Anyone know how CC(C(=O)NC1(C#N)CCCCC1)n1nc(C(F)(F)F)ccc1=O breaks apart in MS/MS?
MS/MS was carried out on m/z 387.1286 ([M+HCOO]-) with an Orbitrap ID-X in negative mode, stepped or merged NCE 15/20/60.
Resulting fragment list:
>30% at m/z 341.122 [C15H16F3N4O2-], 191.043.
5-30% at m/z 149.009, 314.111 [C14H15F3N3O2-].
<5% at m/z 44.998.
